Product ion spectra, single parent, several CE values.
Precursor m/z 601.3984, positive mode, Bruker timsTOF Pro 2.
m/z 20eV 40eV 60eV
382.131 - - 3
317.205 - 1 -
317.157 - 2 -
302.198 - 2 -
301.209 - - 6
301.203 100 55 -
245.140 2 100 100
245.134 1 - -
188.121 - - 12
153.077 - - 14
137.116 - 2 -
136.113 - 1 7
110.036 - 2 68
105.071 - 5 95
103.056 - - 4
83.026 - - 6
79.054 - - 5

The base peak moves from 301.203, C17H25N4O+, at the lowest energy to 245.140, C13H17N4O+, at the highest.
- What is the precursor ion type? [2M+H]+
- Formula: C17H24N4O
- 2D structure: Cc1ccccc1CN(C)C(=O)Nc1cnn(C(C)(C)C)c1
- State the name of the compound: 3-(1-tert-butyl-1H-pyrazol-4-yl)-1-methyl-1-[(2-methylphenyl)methyl]urea
